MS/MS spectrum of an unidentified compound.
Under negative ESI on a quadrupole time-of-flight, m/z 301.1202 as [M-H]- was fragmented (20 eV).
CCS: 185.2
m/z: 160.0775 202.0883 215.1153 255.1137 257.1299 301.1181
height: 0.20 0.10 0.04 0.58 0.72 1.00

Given [M-H]-, one obtains M = 301.1202 + 1.0073 = 302.1275 Da.
How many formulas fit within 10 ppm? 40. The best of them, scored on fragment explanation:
C9H18N8O2S +0.4 ppm, 100%
C13H19FN2O5 -1.1 ppm, 100%
C16H18N2O4 +2.7 ppm, 100%
C10H19N6O3P +6.1 ppm, 100%
Rather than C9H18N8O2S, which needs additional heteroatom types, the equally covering C16H18N2O4 is selected (+2.7 ppm, RDBE 9).
Here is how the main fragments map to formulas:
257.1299 C15H17N2O2-, loss of carbon dioxide (CO2)
255.1137 C15H15N2O2-, loss of formic acid (or H2O + CO) (CH2O2)
202.0883 C12H12NO2-, loss of C4H5NO2
160.0775 C10H10NO-, loss of C6H7NO3
The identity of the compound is CC(=O)N1CCc2cc(C(=O)N(CC(=O)O)C3CC3)ccc21, formula C16H18N2O4.
